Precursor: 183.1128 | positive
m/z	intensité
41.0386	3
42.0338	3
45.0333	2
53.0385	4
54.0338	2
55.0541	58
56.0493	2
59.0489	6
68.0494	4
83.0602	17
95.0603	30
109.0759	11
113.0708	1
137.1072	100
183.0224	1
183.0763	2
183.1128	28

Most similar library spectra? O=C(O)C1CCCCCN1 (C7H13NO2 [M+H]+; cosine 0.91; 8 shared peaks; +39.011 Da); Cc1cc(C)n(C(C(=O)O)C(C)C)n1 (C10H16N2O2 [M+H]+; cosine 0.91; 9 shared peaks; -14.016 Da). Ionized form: [M+H]+. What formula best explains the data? C9H14N2O2. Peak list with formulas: 137.1072 C8H13N2+, 95.0603 C5H7N2+, 55.0541 C4H7+. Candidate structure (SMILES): Cc1cnn(C(C(=O)O)C(C)C)c1. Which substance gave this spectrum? 3-methyl-2-(4-methyl-1H-pyrazol-1-yl)butanoic acid. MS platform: Orbitrap ID-X, MSn scans merged into one pseudo-MS2. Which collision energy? stepped or merged NCE 20/30/40/60.
